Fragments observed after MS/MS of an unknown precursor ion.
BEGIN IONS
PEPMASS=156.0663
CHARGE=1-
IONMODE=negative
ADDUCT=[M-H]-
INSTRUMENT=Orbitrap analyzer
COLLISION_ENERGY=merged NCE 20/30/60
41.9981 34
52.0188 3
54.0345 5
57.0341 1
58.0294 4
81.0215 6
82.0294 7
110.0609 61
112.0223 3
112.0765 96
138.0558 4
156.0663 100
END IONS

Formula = C7H11NO3
Class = Pyrrolidines
Smiles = O=C(O)CCC1CCC(=O)N1
Name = 3-(5-oxopyrrolidin-2-yl)propanoic acid
